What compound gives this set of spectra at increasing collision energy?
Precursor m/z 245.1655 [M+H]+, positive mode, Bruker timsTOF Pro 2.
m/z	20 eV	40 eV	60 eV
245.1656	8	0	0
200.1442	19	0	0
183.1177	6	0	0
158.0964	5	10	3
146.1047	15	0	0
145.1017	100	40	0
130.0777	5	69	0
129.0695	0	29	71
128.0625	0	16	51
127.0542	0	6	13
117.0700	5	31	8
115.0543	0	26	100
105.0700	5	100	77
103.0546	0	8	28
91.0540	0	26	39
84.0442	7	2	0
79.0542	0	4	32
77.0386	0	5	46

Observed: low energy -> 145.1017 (C11H13+) base peak; high energy -> 115.0543 (C9H7+) base peak.
Which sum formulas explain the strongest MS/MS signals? 200.1442 C14H18N+; 145.1017 C11H13+; 130.0777 C10H10+; 129.0695 C10H9+; 128.0625 C10H8+; 127.0542 C10H7+; 117.0700 C9H9+; 115.0543 C9H7+
Assigned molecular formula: C15H20N2O
What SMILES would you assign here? Cc1cccc(C2CC(NC3(C(N)=O)CC3)C2)c1
